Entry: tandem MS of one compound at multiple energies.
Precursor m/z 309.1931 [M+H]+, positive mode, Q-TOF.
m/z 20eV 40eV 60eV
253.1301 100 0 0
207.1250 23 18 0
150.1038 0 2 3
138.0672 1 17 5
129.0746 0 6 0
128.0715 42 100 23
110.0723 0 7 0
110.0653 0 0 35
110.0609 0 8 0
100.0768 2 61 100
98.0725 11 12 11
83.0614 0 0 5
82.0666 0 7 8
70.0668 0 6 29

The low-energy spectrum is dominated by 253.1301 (C11H17N4O3+), the high-energy spectrum by 100.0768 (C5H10NO+).
fragments	253.1301 C11H17N4O3+; 207.1250 C10H15N4O+; 138.0672 C6H8N3O+; 128.0715 C6H10NO2+; 100.0768 C5H10NO+; 98.0725 C4H8N3+; 70.0668 C4H8N+
formula	C15H24N4O3
smiles	Cc1cc(NC(=O)CN2CCCC2C(=O)O)n(C(C)(C)C)n1
name	(2R)-1-{[(1-tert-butyl-3-methyl-1H-pyrazol-5-yl)carbamoyl]methyl}pyrrolidine-2-carboxylic acid
